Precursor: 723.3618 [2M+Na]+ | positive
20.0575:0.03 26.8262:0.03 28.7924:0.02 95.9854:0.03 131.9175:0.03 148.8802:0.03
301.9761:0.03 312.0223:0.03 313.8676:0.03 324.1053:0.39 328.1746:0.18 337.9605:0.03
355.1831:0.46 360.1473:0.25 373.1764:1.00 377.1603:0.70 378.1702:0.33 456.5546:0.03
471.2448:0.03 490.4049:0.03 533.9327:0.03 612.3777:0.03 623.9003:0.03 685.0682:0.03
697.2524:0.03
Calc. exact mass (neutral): 350.1855
Identify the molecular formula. C19H22N6O
Instrument: Bruker timsTOF Pro 2
CE: 20/40/60 eV combined
Collision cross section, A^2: 261.4
